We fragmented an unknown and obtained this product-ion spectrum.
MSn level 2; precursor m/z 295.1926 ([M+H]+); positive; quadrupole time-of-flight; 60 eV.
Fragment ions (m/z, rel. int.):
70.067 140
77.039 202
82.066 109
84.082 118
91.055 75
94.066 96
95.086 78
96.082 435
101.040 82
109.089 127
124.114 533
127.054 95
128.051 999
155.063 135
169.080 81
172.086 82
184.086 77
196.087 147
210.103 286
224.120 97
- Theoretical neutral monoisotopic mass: 294.1844
- Fragment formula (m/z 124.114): C8H14N+
- What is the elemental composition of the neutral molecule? C18H22N4
- Structure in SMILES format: c1ccc(-c2cc(NC3CCN(C4CC4)CC3)ncn2)cc1
